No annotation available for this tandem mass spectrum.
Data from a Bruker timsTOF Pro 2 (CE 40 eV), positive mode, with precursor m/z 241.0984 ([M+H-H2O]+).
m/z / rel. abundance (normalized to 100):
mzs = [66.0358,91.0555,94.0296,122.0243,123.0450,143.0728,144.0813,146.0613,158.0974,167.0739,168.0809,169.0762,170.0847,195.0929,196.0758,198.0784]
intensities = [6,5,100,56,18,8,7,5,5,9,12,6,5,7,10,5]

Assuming [M+H-H2O]+, subtracting the adduct gives 241.0984 + 17.0033 = 258.1017 Da for the neutral.
Exam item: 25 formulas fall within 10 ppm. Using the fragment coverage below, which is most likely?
C11H15FN2O4 +0.4 ppm, 96%
C14H14N2O3 +4.8 ppm, 98%
C9H15ClN6O +8.1 ppm, 72%
C11H18N2O3S -8.2 ppm, 77%
C8H15N6O2P +8.8 ppm, 89%
Fragment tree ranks C14H14N2O3 first (+4.8 ppm, RDBE 9).
Annotated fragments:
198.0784 C12H10N2O+, loss of C2H3O
195.0929 C13H11N2+, loss of CH2O2
169.0762 C11H9N2+, loss of C3H4O2
122.0243 C6H4NO2+, loss of C8H9N
94.0296 C5H4NO+, loss of C9H9NO
91.0555 C7H7+, loss of C7H6N2O2; benzyl/tropylium
66.0358 C4H4N+, loss of C10H9NO2
Give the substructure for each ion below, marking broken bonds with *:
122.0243 *C(=O)c1cc[nH]c(=O)c1
94.0296 *c1cc[nH]c(=O)c1
91.0555 *c1ccc(C)c(*)c1
Annotated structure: N-[5-(hydroxymethyl)-2-methylphenyl]-2-oxo-1,2-dihydropyridine-4-carboxamide (C14H14N2O3), Cc1ccc(CO)cc1NC(=O)c1cc[nH]c(=O)c1
